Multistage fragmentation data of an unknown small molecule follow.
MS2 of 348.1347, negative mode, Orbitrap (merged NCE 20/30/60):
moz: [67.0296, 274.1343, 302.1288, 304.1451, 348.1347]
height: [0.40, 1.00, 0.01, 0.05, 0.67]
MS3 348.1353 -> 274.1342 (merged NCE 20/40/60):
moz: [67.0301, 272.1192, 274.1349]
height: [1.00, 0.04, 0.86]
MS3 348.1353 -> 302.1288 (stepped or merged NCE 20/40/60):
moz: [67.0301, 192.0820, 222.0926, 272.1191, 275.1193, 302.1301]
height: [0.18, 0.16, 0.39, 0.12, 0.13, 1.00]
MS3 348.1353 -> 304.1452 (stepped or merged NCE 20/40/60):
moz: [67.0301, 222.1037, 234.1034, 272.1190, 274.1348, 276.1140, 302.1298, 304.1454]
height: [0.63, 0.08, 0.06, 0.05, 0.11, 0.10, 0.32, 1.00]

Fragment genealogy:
C20H18N3O3- -(C2H2O3)-> C18H16N3-
C20H18N3O3- -(CH2O2)-> C19H16N3O-
C20H18N3O3- -(CO2)-> C19H18N3O-
1. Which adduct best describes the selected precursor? [M-H]-
2. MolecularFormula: C20H19N3O3
3. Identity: rac-(2R,3R)-2-(5-{3-[(1H-pyrazol-1-yl)methyl]phenyl}pyridin-3-yl)oxolane-3-carboxylic acid
4. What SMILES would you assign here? c1c(-c2cccc(Cn3cccn3)c2)cncc1C1OCCC1C(=O)O
